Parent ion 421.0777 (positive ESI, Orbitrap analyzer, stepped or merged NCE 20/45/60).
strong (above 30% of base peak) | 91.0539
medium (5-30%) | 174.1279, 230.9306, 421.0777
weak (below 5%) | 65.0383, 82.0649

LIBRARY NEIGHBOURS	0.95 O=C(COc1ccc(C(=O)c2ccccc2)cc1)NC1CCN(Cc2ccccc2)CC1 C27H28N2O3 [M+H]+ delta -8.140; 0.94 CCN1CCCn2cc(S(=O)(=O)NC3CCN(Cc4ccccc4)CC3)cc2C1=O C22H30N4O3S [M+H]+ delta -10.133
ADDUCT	[M+H]+
FORMULA	C19H21IN2O
SMILES	O=C(NC1CCN(Cc2ccccc2)CC1)c1ccc(I)cc1
NAME	4-IBP
